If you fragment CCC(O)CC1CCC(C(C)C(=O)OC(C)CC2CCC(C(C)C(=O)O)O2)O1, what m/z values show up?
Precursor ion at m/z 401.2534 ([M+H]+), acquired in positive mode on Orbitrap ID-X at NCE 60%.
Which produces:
> 30 %: 55.0541 / 69.0697 / 79.0540 / 81.0697 / 93.0697 / 97.1010 / 107.0854 / 125.0960
